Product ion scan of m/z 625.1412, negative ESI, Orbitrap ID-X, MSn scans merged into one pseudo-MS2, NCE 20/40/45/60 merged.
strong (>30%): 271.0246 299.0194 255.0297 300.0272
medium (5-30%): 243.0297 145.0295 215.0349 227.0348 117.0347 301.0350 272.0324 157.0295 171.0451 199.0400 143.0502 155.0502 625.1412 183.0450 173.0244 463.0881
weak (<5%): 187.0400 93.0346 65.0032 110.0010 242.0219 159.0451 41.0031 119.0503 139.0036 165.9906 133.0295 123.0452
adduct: [M-H]-
neutral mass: 626.1483
formula: C27H30O17
fragments: 299.0194 C15H7O7-; 271.0246 C14H7O6-; 255.0297 C14H7O5-
class: Phenylpropanoids and polyketides > Flavonoids
smiles: C1(Oc2c(O)cc(O)c3c(=O)c(OC4OC(CO)C(O)C(O)C4O)c(-c4ccc(O)cc4)oc23)OC(CO)C(O)C(O)C1O
name: Linocinamarin
reported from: Rhodiola rosea
